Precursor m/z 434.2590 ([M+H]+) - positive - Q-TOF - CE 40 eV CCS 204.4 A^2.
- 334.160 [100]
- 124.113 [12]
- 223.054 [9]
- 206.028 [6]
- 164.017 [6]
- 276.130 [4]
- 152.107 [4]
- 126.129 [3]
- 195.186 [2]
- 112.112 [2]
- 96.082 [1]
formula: C22H35N5O2S
fragments: 334.160 C17H24N3O2S+, 206.028 C10H8NO2S+, 164.017 C8H6NOS+, 152.107 C9H14NO+, 124.113 C8H14N+
rdbe: 8
groups: amide; tertiary amine; thioether; benzene ring; piperidine; piperazine
smiles: CN1CCN(CC2(C)CCN(CC(=O)Nc3ccccc3SCC(N)=O)CC2)CC1
